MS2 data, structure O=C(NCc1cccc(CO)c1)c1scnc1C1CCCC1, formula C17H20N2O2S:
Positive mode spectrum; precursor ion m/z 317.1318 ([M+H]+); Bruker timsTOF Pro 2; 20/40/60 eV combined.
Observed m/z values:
317.133 100
105.070 60
154.069 39
299.122 19
98.006 17
121.065 15
178.032 14
77.039 11
91.055 10
112.022 10
79.055 4
152.054 4
125.037 4
103.055 4
141.070 3
93.069 3
CCS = 177.5
